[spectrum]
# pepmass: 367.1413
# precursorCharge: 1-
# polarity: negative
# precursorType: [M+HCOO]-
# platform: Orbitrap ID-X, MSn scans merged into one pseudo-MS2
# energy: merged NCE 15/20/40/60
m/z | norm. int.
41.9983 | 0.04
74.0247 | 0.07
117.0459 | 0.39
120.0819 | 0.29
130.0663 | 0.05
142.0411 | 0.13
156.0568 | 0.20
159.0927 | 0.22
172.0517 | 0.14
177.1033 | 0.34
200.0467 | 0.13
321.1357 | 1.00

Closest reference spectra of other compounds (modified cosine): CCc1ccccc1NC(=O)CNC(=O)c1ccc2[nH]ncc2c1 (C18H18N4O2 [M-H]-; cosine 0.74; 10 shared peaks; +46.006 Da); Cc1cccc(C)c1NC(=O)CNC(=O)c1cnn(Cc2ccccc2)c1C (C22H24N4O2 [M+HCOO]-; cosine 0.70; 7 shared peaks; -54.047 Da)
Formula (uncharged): C18H18N4O2
Diagnostic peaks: 41.9983 = cyanate
Double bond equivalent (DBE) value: 12
Substructure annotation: amide, benzene ring, pyrazole
Structure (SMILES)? Cc1cccc(C)c1NC(=O)CNC(=O)c1ccc2[nH]ncc2c1
